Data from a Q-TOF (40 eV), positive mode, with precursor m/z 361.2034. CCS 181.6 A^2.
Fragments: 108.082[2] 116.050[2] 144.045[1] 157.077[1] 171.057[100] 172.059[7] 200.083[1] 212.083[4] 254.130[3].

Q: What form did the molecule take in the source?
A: [M+H]+
Q: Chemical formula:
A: C22H24N4O
Q: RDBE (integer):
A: 13
Q: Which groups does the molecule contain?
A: amide; aniline nitrogen; benzene ring; piperidine; pyrazole
Q: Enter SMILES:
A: c1(-n2nccc2C(=O)N2CCC(N(C)c3ccccc3)CC2)ccccc1
